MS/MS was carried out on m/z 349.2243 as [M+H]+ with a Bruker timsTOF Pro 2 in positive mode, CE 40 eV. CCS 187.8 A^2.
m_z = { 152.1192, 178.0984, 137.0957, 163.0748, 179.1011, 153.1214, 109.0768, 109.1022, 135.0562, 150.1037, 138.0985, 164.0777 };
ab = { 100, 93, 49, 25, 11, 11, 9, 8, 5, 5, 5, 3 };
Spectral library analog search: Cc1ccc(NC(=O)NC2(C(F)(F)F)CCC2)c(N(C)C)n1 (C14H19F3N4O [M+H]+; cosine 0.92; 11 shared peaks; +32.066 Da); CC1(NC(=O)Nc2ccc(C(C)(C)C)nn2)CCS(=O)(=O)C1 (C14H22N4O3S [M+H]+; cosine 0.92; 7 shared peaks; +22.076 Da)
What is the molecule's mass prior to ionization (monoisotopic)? 348.2161
Formulas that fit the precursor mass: C18H28N4O3 (+2.5 ppm), C18H28F4N2 (-5.3 ppm), C13H28F4N4O2 (+6.3 ppm); 21 CHNOPSFCl formulas within 10 ppm
Determine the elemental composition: C18H28N4O3
Write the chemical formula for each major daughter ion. 178.0984 C9H12N3O+, 152.1192 C8H14N3+, 137.0957 C9H13O+
Interpret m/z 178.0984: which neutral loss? C9H17NO2
rdbe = 7
Functional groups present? carboxylic acid; urea; pyridine
Candidate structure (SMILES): Cc1ccc(NC(=O)NC(C)C2CC(C(=O)O)C2(C)C)c(N(C)C)n1
